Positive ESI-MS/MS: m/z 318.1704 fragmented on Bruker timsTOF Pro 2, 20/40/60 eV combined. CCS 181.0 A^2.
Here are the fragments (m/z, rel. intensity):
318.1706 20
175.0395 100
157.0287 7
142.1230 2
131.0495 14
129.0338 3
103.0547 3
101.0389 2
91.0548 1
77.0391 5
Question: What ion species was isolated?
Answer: [M+H]+
Question: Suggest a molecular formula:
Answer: C18H23NO4
Question: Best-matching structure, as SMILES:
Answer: CC(C)C1CN(Cc2ccc3oc(C(=O)O)cc3c2)CCCO1
Question: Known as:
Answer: 5-{[2-(propan-2-yl)-1,4-oxazepan-4-yl]methyl}-1-benzofuran-2-carboxylic acid
